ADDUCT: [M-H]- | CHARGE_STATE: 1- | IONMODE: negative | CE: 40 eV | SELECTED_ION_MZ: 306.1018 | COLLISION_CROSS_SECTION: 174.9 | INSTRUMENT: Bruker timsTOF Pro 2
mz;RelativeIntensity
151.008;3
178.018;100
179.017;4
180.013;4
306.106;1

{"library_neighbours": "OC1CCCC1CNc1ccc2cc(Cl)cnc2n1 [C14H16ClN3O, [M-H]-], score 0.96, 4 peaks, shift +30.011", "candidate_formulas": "C15H18ClN3O2 (+1.0 ppm), C12H19ClFN3O3 (-2.7 ppm), C8H15ClFN9O (+6.1 ppm); 42 CHNOPSFCl formulas within 10 ppm", "formula": "C15H18ClN3O2", "smiles": "OC1(CCNc2ccc3cc(Cl)cnc3n2)CCOCC1"}
